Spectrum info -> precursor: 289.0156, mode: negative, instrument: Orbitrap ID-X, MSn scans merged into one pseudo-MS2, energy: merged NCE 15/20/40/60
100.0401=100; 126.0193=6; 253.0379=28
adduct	[M+Cl]-
formula	C11H11ClN2O3
groups	carboxylic acid; urea; benzene ring; aryl chloride
smiles	O=C(Nc1ccc(Cl)cc1)NC1(C(=O)O)CC1
